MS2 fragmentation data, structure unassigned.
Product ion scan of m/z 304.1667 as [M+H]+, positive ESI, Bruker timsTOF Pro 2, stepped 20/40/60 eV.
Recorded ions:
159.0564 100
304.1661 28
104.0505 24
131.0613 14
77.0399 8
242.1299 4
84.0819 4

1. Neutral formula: C16H21N3O3
2. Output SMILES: Cc1cc(C(=O)N2CCCC(OCCO)C2)c2n[nH]cc2c1
